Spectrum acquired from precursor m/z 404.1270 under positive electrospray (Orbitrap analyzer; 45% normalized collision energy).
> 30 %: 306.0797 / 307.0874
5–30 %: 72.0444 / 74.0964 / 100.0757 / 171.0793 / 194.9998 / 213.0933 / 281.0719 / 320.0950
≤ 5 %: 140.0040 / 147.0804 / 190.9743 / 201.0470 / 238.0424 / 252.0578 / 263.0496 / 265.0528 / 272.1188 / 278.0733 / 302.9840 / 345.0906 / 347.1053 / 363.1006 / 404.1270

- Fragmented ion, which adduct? [M+H]+
- Candidate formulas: C22H18ClN5O (-0.7 ppm), C12H27ClN5O4PS (-3.1 ppm), C19H19ClFN5O2 (-3.5 ppm), C15H14F5N7O (+4.3 ppm); 80 CHNOPSFCl formulas within 5 ppm
- What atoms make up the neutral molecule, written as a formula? C22H18ClN5O
- Annotated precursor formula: C22H19ClN5O+
- Assign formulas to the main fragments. 320.0950 C19H15ClN3+, 306.0797 C18H13ClN3+
- Ring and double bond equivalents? 16
- SMILES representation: Cc1nnc(CC2C=C(c3ccc(Cl)cc3)c3ccccc3-n3c(C)nnc32)o1
- Compound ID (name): BET-BAY 002
